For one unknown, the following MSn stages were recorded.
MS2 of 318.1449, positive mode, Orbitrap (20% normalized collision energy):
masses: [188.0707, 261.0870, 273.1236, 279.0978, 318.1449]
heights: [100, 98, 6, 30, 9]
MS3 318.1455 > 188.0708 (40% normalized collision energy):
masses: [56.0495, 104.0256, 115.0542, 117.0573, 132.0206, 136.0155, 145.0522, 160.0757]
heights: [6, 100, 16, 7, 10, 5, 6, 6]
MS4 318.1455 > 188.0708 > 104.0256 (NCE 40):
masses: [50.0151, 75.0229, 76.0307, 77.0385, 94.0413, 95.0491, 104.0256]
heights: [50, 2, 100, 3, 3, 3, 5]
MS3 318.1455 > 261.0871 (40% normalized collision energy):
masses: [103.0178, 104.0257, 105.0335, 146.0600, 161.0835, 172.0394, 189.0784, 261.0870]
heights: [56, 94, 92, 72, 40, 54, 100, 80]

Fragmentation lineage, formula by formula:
C16H20N3O4+ -(C5H10N2O2)-> C11H10NO2+ -(C4H6NO)-> C7H4O+
C16H20N3O4+ -(C3H7N)-> C13H13N2O4+
1. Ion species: [M+H]+
2. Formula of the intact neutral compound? C16H19N3O4
3. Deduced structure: NC(=O)C1CN(C(=O)c2ccc(C(=O)NC3CC3)cc2)CCO1
4. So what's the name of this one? 4-[4-(cyclopropylcarbamoyl)benzoyl]morpholine-2-carboxamide
